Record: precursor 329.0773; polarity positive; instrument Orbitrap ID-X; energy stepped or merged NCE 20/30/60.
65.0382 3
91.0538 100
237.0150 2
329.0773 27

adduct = [M+H]+
formula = C17H16N2OS2
diagnostic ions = 91.0538 = benzyl/tropylium
rdbe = 11
smiles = O=c1[nH]c(SCc2ccccc2)nc2sc3c(c12)CCCC3
